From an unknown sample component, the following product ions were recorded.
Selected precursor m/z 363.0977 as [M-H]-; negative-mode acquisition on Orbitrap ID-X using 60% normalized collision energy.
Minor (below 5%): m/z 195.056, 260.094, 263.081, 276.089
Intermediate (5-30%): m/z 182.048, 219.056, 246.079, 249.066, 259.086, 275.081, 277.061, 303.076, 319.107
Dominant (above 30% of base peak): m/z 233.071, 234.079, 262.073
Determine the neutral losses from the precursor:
CO2 (carbon dioxide) to 319.107
Neutral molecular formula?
C20H16N2O5
Compound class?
Alkaloids and derivatives / Camptothecins
Proposed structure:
CCC1(O)C(=O)OCc2c1cc1n(c2=O)Cc2cc3c(O)cccc3nc2-1
Which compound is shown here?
10-Hydroxycamptothecin
